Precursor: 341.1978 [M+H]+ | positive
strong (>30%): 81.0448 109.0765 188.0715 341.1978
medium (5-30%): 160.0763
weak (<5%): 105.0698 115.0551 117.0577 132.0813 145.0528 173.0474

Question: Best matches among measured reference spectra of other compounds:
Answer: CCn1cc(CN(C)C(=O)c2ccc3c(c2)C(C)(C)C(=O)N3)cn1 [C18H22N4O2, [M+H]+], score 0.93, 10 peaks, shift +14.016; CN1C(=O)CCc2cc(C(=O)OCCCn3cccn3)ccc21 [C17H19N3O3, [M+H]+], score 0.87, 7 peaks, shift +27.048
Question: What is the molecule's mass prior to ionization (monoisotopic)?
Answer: 340.1899
Question: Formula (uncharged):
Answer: C19H24N4O2
Question: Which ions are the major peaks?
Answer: 188.0715 C11H10NO2+, 109.0765 C6H9N2+, 81.0448 C4H5N2+
Question: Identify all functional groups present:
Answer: amide, lactam, benzene ring, pyrazole
Question: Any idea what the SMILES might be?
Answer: C1(C)(C)C(=O)Nc2ccc(C(=O)N(CC)Cc3cnn(CC)c3)cc21
Question: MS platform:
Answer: Bruker timsTOF Pro 2
Question: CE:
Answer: stepped 20/40/60 eV
Question: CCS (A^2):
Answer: 189.3
